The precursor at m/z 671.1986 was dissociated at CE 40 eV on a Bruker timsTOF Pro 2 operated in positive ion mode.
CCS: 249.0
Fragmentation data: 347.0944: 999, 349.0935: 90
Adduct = [2M+Na]+
Formula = C17H16N4OS
Fragments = 347.0944 C17H16N4NaOS+
